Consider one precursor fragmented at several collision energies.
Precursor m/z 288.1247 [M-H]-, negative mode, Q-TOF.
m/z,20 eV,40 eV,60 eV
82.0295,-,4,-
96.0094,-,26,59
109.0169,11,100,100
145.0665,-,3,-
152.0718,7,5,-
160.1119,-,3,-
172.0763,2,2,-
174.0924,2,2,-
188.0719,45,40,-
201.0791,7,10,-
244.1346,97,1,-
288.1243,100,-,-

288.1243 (C16H18NO4-) rules the low-energy spectrum, and 109.0169 (C5H3NO2-) rules the high-energy one.
Formula: C16H19NO4
Name: 2-{3,5-dioxo-4-azatetracyclo[5.3.2.0^{2,6}.0^{8,10}]dodec-11-en-4-yl}-3-methylbutanoic acid
Smiles: CC(C)C(C(=O)O)N1C(=O)C2C3C=CC(C4CC34)C2C1=O
